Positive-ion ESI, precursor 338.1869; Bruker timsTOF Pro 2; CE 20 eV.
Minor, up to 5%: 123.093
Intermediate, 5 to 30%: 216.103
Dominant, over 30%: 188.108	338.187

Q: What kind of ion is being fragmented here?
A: [M+H]+
Q: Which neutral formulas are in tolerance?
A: C20H23N3O2 (+1.8 ppm), C19H28ClNO2 (-3.7 ppm), C15H24ClN7 (+4.3 ppm); 29 CHNOPSFCl formulas within 10 ppm
Q: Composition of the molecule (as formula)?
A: C20H23N3O2
Q: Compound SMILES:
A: Cc1ccnc(C)c1NC(=O)C(C(C)C)N1Cc2ccccc2C1=O
